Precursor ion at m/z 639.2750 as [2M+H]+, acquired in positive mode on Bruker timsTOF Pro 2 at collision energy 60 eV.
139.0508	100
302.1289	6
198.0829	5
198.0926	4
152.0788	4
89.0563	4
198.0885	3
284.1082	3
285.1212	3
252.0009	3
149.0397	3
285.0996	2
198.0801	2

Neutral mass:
319.1332
What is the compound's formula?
C16H18FN3O3
RDBE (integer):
9
Elucidated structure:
COc1cc(C(=O)N2CC(O)CC2c2cccc(F)c2)nn1C
